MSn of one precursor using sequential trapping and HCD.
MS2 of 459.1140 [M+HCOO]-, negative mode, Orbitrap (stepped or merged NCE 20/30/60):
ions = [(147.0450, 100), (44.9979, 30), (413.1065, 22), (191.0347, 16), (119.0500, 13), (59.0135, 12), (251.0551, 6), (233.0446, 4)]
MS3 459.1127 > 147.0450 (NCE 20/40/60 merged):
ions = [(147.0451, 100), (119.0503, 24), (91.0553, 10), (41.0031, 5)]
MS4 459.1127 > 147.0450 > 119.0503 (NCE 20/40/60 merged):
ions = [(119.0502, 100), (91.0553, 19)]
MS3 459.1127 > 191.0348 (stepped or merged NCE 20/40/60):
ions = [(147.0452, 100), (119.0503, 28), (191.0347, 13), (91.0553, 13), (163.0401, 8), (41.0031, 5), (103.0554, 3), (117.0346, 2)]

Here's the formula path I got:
C19H23O13- -(C10H16O11)-> C9H7O2- -(CO)-> C8H7O-
C19H23O13- -(C9H16O9)-> C10H7O4-
FORMULA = C18H22O11
CLASS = Carbohydrates and carbohydrate conjugates
NP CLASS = Terpenoids / Monoterpenoids
NAME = Asperuloside
SMILES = CC(=O)OCC1=CC2OC(=O)C3=COC(OC4OC(CO)C(O)C(O)C4O)C1C32
REPORTED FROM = Morinda citrifolia, Paederia scandens and 58 more
